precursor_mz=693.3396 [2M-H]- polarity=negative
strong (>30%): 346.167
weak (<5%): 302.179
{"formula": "C19H25NO5", "fragments": "346.167 C19H24NO5-", "groups": "carboxylic acid, amide, methoxy, benzene ring, morpholine", "smiles": "COc1ccc(C2(C(=O)N3CCOC(C(=O)O)C3)CCCCC2)cc1", "instrument": "Bruker timsTOF Pro 2", "collision_energy": "40 eV", "ccs": "256.4"}
